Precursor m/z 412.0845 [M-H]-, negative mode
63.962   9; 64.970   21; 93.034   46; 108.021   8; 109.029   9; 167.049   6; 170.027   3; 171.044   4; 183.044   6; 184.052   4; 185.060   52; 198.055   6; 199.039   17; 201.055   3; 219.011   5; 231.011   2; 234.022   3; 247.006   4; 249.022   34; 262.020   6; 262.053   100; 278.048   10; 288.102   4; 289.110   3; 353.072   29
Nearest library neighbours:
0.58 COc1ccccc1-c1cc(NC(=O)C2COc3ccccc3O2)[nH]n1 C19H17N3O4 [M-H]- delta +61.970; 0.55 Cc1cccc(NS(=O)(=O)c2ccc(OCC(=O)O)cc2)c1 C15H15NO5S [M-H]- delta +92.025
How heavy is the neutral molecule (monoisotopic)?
413.0933
Formula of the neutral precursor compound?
C21H19NO6S
Ring/double-bond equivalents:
13
What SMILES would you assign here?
COc1ccccc1Oc1ccc(S(=O)(=O)NCc2ccc(C(=O)O)cc2)cc1
MS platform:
Orbitrap ID-X
CE:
NCE 45
